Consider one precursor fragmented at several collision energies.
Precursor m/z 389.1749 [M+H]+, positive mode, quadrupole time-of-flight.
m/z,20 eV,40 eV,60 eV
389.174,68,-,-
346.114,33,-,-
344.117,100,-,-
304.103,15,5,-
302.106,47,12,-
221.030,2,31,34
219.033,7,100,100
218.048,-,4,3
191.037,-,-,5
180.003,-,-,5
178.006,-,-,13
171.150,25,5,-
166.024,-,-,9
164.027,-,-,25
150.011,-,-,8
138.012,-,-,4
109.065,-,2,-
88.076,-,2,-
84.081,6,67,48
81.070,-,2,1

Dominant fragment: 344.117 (C18H19ClN3O2+) at low energy, 219.033 (C11H8ClN2O+) at high energy.
1. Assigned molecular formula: C20H25ClN4O2
2. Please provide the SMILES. CCNC(=O)CC1CCCCN1C(=O)c1nc(-c2cccc(Cl)c2)[nH]c1C
